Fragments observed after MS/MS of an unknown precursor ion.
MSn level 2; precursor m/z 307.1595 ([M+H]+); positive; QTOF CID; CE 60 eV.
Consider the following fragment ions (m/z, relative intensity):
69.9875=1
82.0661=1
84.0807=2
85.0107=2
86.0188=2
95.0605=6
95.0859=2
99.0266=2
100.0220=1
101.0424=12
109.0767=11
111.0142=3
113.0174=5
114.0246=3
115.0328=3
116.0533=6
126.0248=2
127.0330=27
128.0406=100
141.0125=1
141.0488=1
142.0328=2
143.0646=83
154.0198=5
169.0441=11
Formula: C15H22N4OS
Smiles: CCc1nc(NC(=O)NCC2CCC(C#N)CC2)sc1C
